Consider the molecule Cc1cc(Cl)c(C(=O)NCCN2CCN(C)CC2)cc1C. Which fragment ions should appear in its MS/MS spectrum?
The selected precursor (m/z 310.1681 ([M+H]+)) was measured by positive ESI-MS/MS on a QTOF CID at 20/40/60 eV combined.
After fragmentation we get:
30-100%: 167.0267 210.0686 310.1685. 5-30%: 77.0389 103.0551 139.0317. 0-5%: 101.1081 127.1240.
CCS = 175.5
